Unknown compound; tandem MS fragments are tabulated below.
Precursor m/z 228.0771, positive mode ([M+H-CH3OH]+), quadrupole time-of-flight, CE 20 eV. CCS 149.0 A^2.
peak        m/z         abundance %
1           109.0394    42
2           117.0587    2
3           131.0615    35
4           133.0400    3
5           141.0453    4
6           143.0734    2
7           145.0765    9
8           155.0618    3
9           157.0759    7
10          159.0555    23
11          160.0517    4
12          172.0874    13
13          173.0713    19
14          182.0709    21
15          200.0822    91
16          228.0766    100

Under [M+H-CH3OH]+, neutral M equals 228.0771 + 31.0189 = 259.0960 Da.
Mass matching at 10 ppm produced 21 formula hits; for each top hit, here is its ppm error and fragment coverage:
C13H13N3O3 +1.3 ppm, 100%
C10H14FN3O4 -3.1 ppm, 90%
C7H14N7O2P +5.3 ppm, 81%
Formula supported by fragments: C13H13N3O3, +1.3 ppm, RDBE 9.
Taking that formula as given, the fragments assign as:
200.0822 C11H10N3O+, loss of carbon monoxide (CO)
182.0709 C11H8N3+, loss of formic acid (or H2O + CO) (CH2O2)
172.0874 C10H10N3+, loss of C2O2
109.0394 C5H5N2O+, loss of C7H5NO
Structural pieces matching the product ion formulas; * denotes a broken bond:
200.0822 *c1cccc(NC(=O)c2cc(C)n[nH]2)c1
109.0394 *C(=O)c1cc(C)n[nH]1
With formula C13H13N3O3, the structure that explains the spectrum is COC(=O)c1cccc(NC(=O)c2cc(C)n[nH]2)c1.
